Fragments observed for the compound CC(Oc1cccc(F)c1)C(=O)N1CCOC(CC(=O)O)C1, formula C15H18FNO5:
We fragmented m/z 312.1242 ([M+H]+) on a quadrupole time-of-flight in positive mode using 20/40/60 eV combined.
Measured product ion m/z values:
**abundant (>30%)** 128.071 [C6H10NO2+] 139.056 [C8H8FO+] 252.104 [C13H15FNO3+] 312.125 [C15H19FNO5+]
**less abundant (5-30%)** 85.029 [C4H5O2+] 86.061 [C4H8NO+] 95.030 [C6H4F+] 109.045 [C7H6F+] 111.061 [C7H8F+] 140.071 146.082 [C6H12NO3+] 172.098 [C8H14NO3+]
